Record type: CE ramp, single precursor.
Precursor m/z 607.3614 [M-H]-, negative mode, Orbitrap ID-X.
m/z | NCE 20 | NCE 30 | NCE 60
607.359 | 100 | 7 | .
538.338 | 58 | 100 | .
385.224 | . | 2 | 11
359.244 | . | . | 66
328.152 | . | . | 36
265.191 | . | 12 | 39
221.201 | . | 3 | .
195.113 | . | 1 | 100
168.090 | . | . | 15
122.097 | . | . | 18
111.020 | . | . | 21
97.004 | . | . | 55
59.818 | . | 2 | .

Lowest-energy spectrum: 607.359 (C33H47N6O5-) on top. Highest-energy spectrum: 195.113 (C10H15N2O2-) on top.
formula: C33H48N6O5
smiles: CCC(C)C(NC(=O)C(CC1CCCCC1)NC(=O)c1ccno1)C(=O)NCc1cccc(C(=O)N2CCC(CN)CC2)c1
